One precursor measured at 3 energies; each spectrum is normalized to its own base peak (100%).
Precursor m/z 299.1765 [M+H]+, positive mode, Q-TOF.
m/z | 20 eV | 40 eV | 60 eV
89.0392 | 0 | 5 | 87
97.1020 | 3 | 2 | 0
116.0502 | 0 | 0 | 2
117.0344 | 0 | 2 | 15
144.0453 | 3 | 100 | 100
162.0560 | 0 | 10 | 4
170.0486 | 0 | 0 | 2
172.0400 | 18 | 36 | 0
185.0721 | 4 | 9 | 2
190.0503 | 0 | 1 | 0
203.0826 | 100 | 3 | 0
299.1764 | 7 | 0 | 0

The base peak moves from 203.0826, C11H11N2O2+, at the lowest energy to 144.0453, C9H6NO+, at the highest.
1. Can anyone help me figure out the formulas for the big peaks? 203.0826 C11H11N2O2+; 172.0400 C10H6NO2+; 144.0453 C9H6NO+
2. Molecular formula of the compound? C18H22N2O2
3. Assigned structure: C1(N(C)C(=O)c2cc3ccccc3c(=O)[nH]2)CCCCC1C
4. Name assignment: N-methyl-N-(2-methylcyclohexyl)-1-oxo-1,2-dihydroisoquinoline-3-carboxamide
